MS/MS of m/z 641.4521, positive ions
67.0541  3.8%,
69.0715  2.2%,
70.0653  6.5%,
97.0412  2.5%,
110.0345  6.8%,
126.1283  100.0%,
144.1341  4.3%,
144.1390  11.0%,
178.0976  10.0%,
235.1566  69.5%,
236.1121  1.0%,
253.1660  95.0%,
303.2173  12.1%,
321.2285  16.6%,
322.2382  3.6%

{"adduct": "[2M+H]+", "neutral_mass": "320.2212", "formula": "C17H28N4O2", "fragments": "253.1660 C12H21N4O2+, 235.1566 C12H19N4O+, 126.1283 C8H16N+", "groups": "urea, morpholine, pyrazole", "smiles": "CC(C1CC1)n1cc(NC(=O)N2CC(C)(C)OC(C)(C)C2)cn1", "instrument": "Bruker timsTOF Pro 2", "collision_energy": "60 eV", "ccs": "269.9"}
